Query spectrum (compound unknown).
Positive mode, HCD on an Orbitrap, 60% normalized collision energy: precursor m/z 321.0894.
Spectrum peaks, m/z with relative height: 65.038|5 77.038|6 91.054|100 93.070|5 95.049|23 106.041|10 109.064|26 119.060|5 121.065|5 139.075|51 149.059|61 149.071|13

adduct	[M+H]+
formula	C15H16N2O4S
smiles	COc1cc(C(=O)NCc2nc(C)c(C(=O)O)s2)ccc1C
